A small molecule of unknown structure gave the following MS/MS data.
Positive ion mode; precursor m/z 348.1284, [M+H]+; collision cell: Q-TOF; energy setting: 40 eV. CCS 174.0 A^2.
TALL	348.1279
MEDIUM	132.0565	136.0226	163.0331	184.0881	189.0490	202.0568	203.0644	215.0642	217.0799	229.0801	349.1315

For [M+H]+ the neutral molecule weighs 348.1284 - 1.0073 = 347.1211.
At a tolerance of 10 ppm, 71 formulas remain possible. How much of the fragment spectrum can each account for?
C16H18FN5OS -1.4 ppm, 83%
C19H17N5S +1.9 ppm, 83%
C18H19ClFN3O +3.0 ppm, 74%
C18H22ClN3S -3.4 ppm, 83%
Candidate C19H17N5S preferred (+1.9 ppm, RDBE 14); candidates such as C18H22ClN3S achieve the same coverage only with more heteroatom kinds.
Product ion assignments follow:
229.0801 C13H13N2S+, loss of C6H5N3
203.0644 C11H11N2S+, loss of C8H7N3
184.0881 C11H10N3+, loss of C8H8N2S
136.0226 C7H6NS+, loss of C12H12N4
132.0565 C7H6N3+, loss of C12H12N2S
Annotated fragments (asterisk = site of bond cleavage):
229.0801 *CCC(CC*)c1nc(-c2ccncc2)cs1
184.0881 *C1CCN(c2ccc(C#N)cn2)CC1
What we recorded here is 6-{4-[4-(pyridin-4-yl)-1,3-thiazol-2-yl]piperidin-1-yl}pyridine-3-carbonitrile, with formula C19H17N5S and SMILES N#Cc1ccc(N2CCC(c3nc(-c4ccncc4)cs3)CC2)nc1.
